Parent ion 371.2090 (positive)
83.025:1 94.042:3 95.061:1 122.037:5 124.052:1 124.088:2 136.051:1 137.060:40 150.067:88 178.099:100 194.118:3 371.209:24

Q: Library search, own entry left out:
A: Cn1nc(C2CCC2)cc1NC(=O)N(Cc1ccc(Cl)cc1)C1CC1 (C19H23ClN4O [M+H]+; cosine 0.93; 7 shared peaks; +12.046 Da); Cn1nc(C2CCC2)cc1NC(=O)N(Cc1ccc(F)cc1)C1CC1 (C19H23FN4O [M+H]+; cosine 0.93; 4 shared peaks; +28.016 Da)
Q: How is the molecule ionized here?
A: [M+H]+
Q: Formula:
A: C20H26N4O3
Q: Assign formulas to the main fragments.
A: 194.118 C11H16NO2+; 178.099 C9H12N3O+; 150.067 C7H8N3O+; 137.060 C8H9O2+
Q: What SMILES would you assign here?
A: O(C)c1cc(CN(C(=O)Nc2cc(C3CCC3)nn2C)C2CC2)ccc1O
Q: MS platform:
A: Bruker timsTOF Pro 2
Q: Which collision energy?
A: stepped 20/40/60 eV
Q: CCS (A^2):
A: 198.1
